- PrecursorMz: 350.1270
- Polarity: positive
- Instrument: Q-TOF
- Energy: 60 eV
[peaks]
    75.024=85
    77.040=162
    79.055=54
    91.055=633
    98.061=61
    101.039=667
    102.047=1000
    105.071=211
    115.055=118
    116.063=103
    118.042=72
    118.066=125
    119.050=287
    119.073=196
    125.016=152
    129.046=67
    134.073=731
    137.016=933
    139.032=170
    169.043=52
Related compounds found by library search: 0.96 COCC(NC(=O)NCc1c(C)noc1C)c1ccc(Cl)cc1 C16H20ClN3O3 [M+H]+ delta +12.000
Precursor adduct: [M+H]+
State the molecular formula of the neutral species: C17H20ClN3O3
Propose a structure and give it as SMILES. COCC(NC(=O)Nc1c(C)noc1C1CC1)c1ccc(Cl)cc1
Can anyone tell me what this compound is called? 1-[1-(4-chlorophenyl)-2-methoxyethyl]-3-(5-cyclopropyl-3-methyl-1,2-oxazol-4-yl)urea
